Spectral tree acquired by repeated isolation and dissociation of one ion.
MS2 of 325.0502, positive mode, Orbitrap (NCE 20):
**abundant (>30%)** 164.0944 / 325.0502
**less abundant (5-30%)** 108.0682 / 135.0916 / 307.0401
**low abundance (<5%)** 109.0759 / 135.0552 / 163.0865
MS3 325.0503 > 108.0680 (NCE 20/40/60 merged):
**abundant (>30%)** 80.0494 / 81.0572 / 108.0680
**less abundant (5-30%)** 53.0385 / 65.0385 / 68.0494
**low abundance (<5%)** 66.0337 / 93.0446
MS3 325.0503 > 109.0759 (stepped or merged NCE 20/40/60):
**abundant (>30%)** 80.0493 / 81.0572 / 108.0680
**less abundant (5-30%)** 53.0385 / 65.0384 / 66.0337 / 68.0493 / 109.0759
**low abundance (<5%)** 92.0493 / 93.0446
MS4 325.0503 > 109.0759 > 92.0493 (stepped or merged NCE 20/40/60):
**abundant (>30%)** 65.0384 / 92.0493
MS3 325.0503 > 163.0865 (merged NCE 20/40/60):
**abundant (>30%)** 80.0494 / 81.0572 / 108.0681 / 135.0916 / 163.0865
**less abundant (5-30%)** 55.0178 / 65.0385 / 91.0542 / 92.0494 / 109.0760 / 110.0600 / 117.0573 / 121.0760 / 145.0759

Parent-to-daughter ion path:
C15H15Cl2N2O2+ -(C9H7Cl2O2)-> C6H8N2+
C15H15Cl2N2O2+ -(C9H6Cl2O2)-> C6H9N2+ -(H3N)-> C6H6N+
C15H15Cl2N2O2+ -(C6H4Cl2O)-> C9H11N2O+
adduct: [M+H]+
formula: C15H14Cl2N2O2
smiles: CC(Oc1ccc(Cl)cc1Cl)C(=O)Nc1cc(C)ccn1
name: 2-(2,4-dichlorophenoxy)-N-(4-methylpyridin-2-yl)propanamide
